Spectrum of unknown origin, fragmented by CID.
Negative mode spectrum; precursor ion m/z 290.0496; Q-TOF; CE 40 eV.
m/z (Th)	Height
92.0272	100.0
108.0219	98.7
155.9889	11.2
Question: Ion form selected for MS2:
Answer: [M-H]-
Question: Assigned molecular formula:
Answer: C14H13NO4S
Question: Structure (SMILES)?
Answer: c1(O)ccc(S(=O)(=O)Cc2cccc(C(N)=O)c2)cc1
Question: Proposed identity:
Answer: 3-[(4-hydroxybenzenesulfonyl)methyl]benzamide
